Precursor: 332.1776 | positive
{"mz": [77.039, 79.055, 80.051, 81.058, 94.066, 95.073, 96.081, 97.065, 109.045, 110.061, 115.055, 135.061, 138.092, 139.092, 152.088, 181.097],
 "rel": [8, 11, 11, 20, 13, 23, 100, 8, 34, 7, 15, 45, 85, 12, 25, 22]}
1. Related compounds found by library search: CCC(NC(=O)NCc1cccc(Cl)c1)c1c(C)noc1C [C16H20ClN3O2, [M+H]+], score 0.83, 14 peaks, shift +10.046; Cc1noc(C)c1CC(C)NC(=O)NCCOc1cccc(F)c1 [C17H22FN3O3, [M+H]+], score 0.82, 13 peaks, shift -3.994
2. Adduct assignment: [M+H]+
3. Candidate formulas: C18H22FN3O2 (+2.2 ppm), C13H23ClFN7 (+4.8 ppm), C10H27ClFN7S (-5.4 ppm), C11H19F2N9O (+6.8 ppm), C15H26FN3O2S (-8.0 ppm); 36 CHNOPSFCl formulas within 10 ppm
4. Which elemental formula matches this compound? C18H22FN3O2
5. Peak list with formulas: 181.097 C9H13N2O2+; 152.088 C9H11FN+; 138.092 C8H12NO+; 135.061 C9H8F+; 109.045 C7H6F+; 96.081 C6H10N+; 95.073 C6H9N+; 81.058 C5H7N+
6. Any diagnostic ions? 109.045 = fluorobenzyl
7. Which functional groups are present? urea; benzene ring; aryl fluoride
8. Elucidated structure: c1(C(CC)NC(=O)NC2CC2c2cccc(F)c2)c(C)noc1C
9. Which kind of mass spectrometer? Bruker timsTOF Pro 2
10. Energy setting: 40 eV
11. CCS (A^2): 180.3
